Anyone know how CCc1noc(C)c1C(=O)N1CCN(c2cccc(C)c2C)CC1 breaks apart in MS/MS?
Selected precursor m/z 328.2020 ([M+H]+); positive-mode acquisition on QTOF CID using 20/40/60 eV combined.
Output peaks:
strong [>30%]: 68.0131, 96.0445, 138.0554, 328.2024. medium [5-30%]: 191.1546, 207.1134. weak [<5%]: 148.1128, 181.0975, 189.1393, 285.1598.
CCS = 184.2
